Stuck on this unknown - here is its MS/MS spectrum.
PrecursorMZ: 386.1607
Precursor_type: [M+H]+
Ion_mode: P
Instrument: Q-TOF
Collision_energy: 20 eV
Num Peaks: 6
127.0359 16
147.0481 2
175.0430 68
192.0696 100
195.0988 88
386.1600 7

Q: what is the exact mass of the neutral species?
385.1523
Formula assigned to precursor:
C19H26F2NO3S+
Annotation, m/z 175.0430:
C7H11O3S+
So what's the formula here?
C19H25F2NO3S
Hydrogen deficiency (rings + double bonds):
7
What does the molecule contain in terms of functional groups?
amide, sulfone, benzene ring, aryl fluoride
Proposed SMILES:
O=C(CC1CCCS(=O)(=O)C1)NC1(c2ccc(F)cc2F)CCCCC1
